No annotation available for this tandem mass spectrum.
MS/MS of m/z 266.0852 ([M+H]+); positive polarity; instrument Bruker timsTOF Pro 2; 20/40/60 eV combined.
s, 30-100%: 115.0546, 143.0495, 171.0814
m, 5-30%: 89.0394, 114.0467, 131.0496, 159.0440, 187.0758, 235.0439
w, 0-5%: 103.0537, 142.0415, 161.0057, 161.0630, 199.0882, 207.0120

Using [M+H]+, the arithmetic 266.0852 - 1.0073 gives 265.0779 Da for M.
formula_candidates=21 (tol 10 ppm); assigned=C13H15NO3S; error=+2.5 ppm; rdbe=7
Here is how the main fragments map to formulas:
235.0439 C12H11O3S+, loss of methylamine (CH5N)
171.0814 C12H11O+, loss of CH5NO2S
143.0495 C10H7O+, loss of C3H9NO2S
115.0546 C9H7+, loss of C4H9NO3S
114.0467 C9H6+, loss of C4H10NO3S
The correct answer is 6-ethoxy-N-methylnaphthalene-2-sulfonamide, C13H15NO3S, SMILES CCOc1ccc2cc(S(=O)(=O)NC)ccc2c1.
